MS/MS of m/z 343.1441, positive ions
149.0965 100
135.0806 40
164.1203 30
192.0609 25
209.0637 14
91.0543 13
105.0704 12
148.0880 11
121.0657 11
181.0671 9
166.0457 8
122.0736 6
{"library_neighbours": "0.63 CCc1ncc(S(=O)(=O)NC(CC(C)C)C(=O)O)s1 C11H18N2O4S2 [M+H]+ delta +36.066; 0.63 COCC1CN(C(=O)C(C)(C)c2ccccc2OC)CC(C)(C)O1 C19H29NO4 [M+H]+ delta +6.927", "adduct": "[M+NH4]+", "neutral_mass": "325.1096", "formula": "C14H19N3O4S", "fragments": "209.0637 C11H13O2S+; 149.0965 C10H13O+; 121.0657 C8H9O+; 105.0704 C8H9+; 91.0543 C7H7+", "smiles": "COc1cc(C(C)C)c(S(=O)(=O)Nc2nonc2C)cc1C", "instrument": "Bruker timsTOF Pro 2", "collision_energy": "40 eV", "ccs": "187.3"}
